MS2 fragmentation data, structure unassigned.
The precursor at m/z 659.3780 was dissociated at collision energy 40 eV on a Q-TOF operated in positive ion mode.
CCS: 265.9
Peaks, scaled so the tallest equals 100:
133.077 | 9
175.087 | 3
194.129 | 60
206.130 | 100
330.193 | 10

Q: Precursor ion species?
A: [2M+H]+
Q: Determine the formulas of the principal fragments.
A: 330.193 C17H24N5O2+; 206.130 C11H16N3O+; 194.129 C10H16N3O+
Q: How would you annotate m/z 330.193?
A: C17H24N5O2+
Q: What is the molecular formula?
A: C17H23N5O2
Q: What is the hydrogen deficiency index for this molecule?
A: 9
Q: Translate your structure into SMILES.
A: Cc1cc[nH]c1C(=O)NCC1CCC(=O)N(C)C1c1cnn(C)c1
